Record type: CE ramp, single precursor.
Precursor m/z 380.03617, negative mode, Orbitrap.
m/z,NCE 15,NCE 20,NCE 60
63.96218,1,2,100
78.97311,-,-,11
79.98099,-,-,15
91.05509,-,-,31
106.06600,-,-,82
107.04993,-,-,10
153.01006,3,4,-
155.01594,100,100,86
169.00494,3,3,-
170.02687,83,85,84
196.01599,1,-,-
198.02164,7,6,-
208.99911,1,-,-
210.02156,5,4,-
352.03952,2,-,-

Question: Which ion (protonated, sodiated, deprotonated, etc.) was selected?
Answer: [M-H]-
Question: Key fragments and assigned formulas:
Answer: 107.04993 C7H7O-; 91.05509 C7H7-; 79.98099 H2NO2S-; 78.97311 HNO2S-; 63.96218 O2S-
Question: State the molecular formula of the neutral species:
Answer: C17H16ClNO5S
Question: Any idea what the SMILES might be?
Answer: Cc1ccc(S(=O)(=O)NCC(=O)OCC(=O)c2ccccc2Cl)cc1
Question: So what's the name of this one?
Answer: 2-(2-chlorophenyl)-2-oxoethyl {[(4-methylphenyl)sulfonyl]amino}acetate
